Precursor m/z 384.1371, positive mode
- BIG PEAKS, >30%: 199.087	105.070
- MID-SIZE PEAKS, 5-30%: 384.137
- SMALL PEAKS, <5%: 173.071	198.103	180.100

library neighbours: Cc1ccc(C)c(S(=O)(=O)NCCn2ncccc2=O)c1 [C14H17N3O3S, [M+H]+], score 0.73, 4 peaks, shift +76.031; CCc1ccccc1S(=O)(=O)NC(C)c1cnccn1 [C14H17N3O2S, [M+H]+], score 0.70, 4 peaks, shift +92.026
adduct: [M+H]+
neutral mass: 383.1304
candidate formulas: C20H21N3O3S (-1.4 ppm), C11H21F4N3O7 (-4.5 ppm), C17H23Cl2N5O (+4.8 ppm); 58 CHNOPSFCl formulas within 5 ppm
formula: C20H21N3O3S
precursor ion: C20H22N3O3S+
fragments: 199.087 C12H11N2O+; 105.070 C8H9+
groups: sulfonamide; benzene ring
smiles: O=c1ccc(-c2ccccc2)nn1CCNS(=O)(=O)CCc1ccccc1
instrument: Orbitrap ID-X
collision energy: NCE 30%
